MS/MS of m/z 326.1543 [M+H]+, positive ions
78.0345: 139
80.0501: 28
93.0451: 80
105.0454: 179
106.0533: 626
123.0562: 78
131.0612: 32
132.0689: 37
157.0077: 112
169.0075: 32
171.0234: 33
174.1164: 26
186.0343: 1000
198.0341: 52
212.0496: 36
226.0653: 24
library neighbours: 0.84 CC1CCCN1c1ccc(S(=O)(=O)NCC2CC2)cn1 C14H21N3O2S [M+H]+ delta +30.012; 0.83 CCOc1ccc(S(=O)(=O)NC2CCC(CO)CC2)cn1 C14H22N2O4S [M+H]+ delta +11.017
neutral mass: 325.1460
formula: C15H23N3O3S
fragments: 157.0077 C5H5N2O2S+, 106.0533 C6H6N2+, 105.0454 C6H5N2+, 93.0451 C5H5N2+, 78.0345 C5H4N+
smiles: CC1(O)CCN(c2ccc(S(=O)(=O)NCC3CC3)cn2)CC1
name: N-(cyclopropylmethyl)-6-(4-hydroxy-4-methylpiperidin-1-yl)pyridine-3-sulfonamide
instrument: Bruker timsTOF Pro 2
collision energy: 60 eV
